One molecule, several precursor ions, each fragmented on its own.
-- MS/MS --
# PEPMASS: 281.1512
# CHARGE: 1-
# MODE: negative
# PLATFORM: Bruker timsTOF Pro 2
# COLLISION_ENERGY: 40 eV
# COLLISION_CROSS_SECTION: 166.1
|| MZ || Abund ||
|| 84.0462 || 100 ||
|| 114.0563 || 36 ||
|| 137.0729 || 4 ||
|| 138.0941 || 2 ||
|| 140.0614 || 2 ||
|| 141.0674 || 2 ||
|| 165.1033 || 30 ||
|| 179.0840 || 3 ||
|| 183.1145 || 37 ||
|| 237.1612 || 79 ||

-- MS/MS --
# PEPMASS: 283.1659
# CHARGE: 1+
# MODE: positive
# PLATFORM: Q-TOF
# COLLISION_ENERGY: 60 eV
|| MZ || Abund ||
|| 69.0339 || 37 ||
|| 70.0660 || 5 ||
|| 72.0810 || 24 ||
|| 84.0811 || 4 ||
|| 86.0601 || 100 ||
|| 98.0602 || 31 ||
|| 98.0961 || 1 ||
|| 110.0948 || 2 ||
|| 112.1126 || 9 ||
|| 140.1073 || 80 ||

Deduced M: 282.1585 from 281.1512 as [M-H]-; 282.1586 from 283.1659 as [M+H]+.
Which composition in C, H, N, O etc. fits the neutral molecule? C14H22N2O4
Which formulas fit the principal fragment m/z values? from the [M+H]+ precursor, 140.1073 C8H14NO+, 98.0602 C5H8NO+, 86.0601 C4H8NO+, 72.0810 C4H10N+, 69.0339 C4H5O+
Structure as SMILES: CC(C)C(C(=O)N1CCC(C(=O)O)C1)N1CCCC1=O
